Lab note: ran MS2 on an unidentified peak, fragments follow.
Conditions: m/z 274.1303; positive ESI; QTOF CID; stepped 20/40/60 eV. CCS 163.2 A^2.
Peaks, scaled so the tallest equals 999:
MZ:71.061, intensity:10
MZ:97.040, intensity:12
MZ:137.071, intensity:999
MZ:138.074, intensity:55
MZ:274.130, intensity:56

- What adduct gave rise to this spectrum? [M+H]+
- Mass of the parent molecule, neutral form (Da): 273.1226
- Precursor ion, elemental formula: C13H16N5O2+
- Which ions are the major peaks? 137.071 C7H9N2O+
- Annotate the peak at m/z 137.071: C7H9N2O+
- Product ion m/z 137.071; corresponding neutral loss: C6H7N3O
- Chemical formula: C13H15N5O2
- Hydrogen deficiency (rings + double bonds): 9
- Which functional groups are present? amide; pyrazole
- Write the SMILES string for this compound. Cc1nccnc1C(=O)NCc1cc2n(n1)CCCO2
